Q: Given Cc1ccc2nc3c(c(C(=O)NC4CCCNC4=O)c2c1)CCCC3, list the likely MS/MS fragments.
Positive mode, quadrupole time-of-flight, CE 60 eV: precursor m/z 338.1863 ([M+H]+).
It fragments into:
strong (>30%): 181.089 [C13H11N+] 196.113 [C14H14N+] 241.134 [C15H17N2O+]
medium (5-30%): 170.096 [C12H12N+] 180.081 [C13H10N+] 185.108 [C12H13N2+] 194.097 [C14H12N+] 195.102 198.127 [C14H16N+] 213.139 [C14H17N2+] 223.123 [C15H15N2+] 224.107 [C15H14NO+]
weak (<5%): 131.073 157.089 [C11H11N+] 168.081 [C12H10N+] 169.088 [C12H11N+] 208.111 [C15H14N+] 213.103 [C13H13N2O+] 214.123 275.155 [C19H19N2+]
Ion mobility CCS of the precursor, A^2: 184.4
